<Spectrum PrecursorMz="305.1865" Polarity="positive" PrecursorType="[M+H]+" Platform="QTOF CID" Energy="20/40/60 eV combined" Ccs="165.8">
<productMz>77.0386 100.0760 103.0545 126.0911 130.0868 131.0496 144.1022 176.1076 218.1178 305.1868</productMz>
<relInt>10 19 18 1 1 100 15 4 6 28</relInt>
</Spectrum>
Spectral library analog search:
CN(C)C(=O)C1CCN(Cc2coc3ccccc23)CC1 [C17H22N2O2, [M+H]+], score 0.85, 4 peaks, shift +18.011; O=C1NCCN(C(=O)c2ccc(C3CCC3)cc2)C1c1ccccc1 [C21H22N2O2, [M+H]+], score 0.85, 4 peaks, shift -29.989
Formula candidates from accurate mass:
C17H24N2O3 (+1.7 ppm), C14H25FN2O4 (-2.0 ppm), C15H21FN6 (-6.4 ppm), C17H27ClF2 (+7.5 ppm); 15 CHNOPSFCl formulas within 10 ppm
From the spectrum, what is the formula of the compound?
C17H24N2O3
Motif-indicating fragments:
100.0760 = methylene-morpholinium; 77.0386 = phenyl
Which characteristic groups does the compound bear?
alcohol, tertiary amine, benzene ring, morpholine, furan
Structure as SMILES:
CN(Cc1coc2ccccc12)CC(O)CN1CCOCC1
Name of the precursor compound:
1-{[(1-benzofuran-3-yl)methyl](methyl)amino}-3-(morpholin-4-yl)propan-2-ol
